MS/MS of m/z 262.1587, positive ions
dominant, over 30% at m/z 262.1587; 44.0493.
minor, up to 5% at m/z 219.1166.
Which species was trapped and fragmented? [M+H]+
What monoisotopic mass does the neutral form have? 261.1517
Candidate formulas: C11H20F5N (-0.6 ppm), C11H23N3O2S (+1.2 ppm), C19H19N (-1.2 ppm); 5 CHNOPSFCl formulas within 5 ppm
Which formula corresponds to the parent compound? C19H19N
Formula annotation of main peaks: 44.0493 C2H6N+
Name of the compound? Setiptiline
Structure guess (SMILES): CN1CCC2=C(C1)c1ccccc1Cc1ccccc12
Instrument: Orbitrap ID-X
Which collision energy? NCE 20%
